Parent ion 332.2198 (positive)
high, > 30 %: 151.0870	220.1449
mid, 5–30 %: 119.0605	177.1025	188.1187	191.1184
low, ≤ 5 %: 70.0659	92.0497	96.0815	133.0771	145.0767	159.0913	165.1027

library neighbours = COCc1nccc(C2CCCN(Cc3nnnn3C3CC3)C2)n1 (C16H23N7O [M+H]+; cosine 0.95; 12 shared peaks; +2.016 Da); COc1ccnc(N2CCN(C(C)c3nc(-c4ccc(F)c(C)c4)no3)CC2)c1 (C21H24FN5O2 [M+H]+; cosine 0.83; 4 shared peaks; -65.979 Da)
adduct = [M+H]+
formula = C16H25N7O
fragments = 220.1449 C12H18N3O+; 188.1187 C11H14N3+; 177.1025 C10H13N2O+; 151.0870 C8H11N2O+; 119.0605 C7H7N2+
rdbe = 8
smiles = CCCn1nnnc1CN1CCCC(c2ccnc(COC)n2)C1
instrument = Bruker timsTOF Pro 2
collision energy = 40 eV
ccs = 175.6
